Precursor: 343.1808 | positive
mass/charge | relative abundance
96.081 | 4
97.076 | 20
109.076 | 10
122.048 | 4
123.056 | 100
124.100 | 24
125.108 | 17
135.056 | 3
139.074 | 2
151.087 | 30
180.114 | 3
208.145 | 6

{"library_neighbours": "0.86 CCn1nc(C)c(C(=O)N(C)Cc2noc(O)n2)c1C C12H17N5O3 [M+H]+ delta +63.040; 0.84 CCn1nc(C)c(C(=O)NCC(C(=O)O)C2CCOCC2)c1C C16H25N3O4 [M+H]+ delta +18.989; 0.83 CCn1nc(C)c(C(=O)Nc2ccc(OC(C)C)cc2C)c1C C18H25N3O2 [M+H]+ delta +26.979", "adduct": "[M+H]+", "candidate_formulas": "C15H26N4O3S (+2.8 ppm), C21H27O2P (-3.9 ppm), C22H27ClO (-4.4 ppm), C14H30O7S (+6.7 ppm); 45 CHNOPSFCl formulas within 10 ppm", "formula": "C15H26N4O3S", "fragments": "151.087 C8H11N2O+, 124.100 C7H12N2+, 123.056 C6H7N2O+", "rdbe": "5", "groups": "amide, sulfonamide, piperidine, pyrazole", "smiles": "CCn1nc(C)c(C(=O)NCC2CCN(S(C)(=O)=O)CC2)c1C", "name": "1-ethyl-N-[(1-methanesulfonylpiperidin-4-yl)methyl]-3,5-dimethyl-1H-pyrazole-4-carboxamide", "instrument": "Bruker timsTOF Pro 2", "collision_energy": "60 eV", "ccs": "174.8"}
